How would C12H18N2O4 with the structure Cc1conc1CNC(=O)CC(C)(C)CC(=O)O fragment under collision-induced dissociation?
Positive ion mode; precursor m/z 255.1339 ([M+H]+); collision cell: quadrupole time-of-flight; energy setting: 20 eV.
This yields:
237.1237 100 C12H17N2O3+
113.0711 55 C5H9N2O+
143.0709 19 C7H11O3+
126.0918 14 C7H12NO+
209.1286 13 C11H17N2O2+
115.0757 12 C6H11O2+
154.0863 10 C8H12NO2+
96.0443 10 C5H6NO+
73.0651 4 C4H9O+
83.0492 3 C5H7O+
97.0656 2 C6H9O+
